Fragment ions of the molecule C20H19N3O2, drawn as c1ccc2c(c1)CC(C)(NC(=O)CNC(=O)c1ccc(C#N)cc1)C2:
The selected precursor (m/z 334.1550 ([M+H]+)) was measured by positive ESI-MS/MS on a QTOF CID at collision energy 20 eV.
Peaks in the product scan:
# m/e,rel. int.,Ion
187.050,0.66,C10H7N2O2+
159.056,0.35,C9H7N2O+
148.112,0.11,C10H14N+
131.086,1.00,C10H11+
130.029,0.21,C8H4NO+
